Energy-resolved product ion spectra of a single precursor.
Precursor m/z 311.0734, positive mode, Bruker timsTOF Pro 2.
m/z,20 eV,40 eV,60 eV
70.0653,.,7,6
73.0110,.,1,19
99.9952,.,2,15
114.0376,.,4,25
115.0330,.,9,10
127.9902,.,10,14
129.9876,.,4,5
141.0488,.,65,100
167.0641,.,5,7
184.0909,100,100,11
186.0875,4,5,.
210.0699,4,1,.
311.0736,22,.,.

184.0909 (C8H14N3S+) is most intense at low collision energy but is overtaken by 141.0488 (C6H9N2S+) at high collision energy.
adduct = [M+H]+
fragments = 184.0909 C8H14N3S+, 141.0488 C6H9N2S+, 127.9902 C5H3ClNO+, 115.0330 C4H7N2S+, 99.9952 C4H3ClN+
formula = C13H15ClN4OS
smiles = Cc1csc(N2CCN(C(=O)c3cc(Cl)c[nH]3)CC2)n1
